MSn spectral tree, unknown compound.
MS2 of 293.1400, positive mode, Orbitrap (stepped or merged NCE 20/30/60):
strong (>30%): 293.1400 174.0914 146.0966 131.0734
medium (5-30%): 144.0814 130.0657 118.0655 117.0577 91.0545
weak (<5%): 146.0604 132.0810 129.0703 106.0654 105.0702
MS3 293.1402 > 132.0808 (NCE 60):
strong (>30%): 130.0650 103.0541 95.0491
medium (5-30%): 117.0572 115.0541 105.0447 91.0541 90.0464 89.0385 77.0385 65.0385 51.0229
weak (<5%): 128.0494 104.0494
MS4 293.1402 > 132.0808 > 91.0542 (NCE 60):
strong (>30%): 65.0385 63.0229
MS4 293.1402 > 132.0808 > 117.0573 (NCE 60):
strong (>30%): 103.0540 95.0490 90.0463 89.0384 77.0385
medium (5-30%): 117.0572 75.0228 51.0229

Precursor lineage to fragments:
C17H17N4O+ -(C8H7N3O)-> C9H10N+ -(C2H3N)-> C7H7+
C17H17N4O+ -(C8H7N3O)-> C9H10N+ -(CH3)-> C8H7N+
Precursor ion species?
[M+H]+
Provide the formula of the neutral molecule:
C17H16N4O
Assigned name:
2-(1H-benzotriazol-1-yl)-1-(2-methyl-2,3-dihydro-1H-indol-1-yl)ethanone
Canonical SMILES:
CC1Cc2ccccc2N1C(=O)Cn1nnc2ccccc21
